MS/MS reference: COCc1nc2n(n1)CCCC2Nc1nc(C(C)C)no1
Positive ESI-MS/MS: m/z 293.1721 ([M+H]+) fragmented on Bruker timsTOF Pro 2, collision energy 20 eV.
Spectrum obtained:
111.0563 9 C5H7N2O+
134.0720 12 C7H8N3+
166.0985 37 C8H12N3O+
177.0779 100
209.1045 52
219.0996 9 C9H11N6O+
261.1467 16 C12H17N6O+
293.1726 42 C13H21N6O2+
